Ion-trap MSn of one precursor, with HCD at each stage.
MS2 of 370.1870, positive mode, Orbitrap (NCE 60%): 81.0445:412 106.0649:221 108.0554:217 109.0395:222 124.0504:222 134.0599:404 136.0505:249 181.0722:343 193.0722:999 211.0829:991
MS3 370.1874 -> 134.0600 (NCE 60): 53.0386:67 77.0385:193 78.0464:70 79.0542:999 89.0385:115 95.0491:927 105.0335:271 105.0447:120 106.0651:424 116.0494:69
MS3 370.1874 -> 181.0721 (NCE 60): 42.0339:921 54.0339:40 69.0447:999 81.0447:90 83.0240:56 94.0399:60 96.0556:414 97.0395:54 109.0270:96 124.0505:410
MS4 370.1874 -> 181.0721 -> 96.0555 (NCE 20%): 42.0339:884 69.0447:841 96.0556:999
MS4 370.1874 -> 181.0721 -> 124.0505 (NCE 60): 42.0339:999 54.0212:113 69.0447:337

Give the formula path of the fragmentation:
C19H24N5O3+ -(C11H16N4O2)-> C8H8NO+
C19H24N5O3+ -(C12H15NO)-> C7H9N4O2+ -(C2H3NO)-> C5H6N3O+
Ionized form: [M+H]+
What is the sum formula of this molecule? C19H23N5O3
Structural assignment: CCC(C)c1ccc(NC(=O)Cn2cnc3c2c(=O)n(C)c(=O)n3C)cc1
